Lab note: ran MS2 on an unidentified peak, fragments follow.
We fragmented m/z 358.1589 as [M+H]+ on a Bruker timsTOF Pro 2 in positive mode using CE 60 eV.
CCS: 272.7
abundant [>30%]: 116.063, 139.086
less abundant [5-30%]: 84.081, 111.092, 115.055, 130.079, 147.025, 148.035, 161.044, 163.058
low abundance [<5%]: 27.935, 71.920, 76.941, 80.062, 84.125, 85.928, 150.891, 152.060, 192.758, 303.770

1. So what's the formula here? C19H23N3O2S
2. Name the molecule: 2-(2,3-dihydro-1H-inden-5-ylsulfanyl)-1-[3-(3-methyl-1,2,4-oxadiazol-5-yl)piperidin-1-yl]ethan-1-one
3. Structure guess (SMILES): Cc1noc(C2CCCN(C(=O)CSc3ccc4c(c3)CCC4)C2)n1
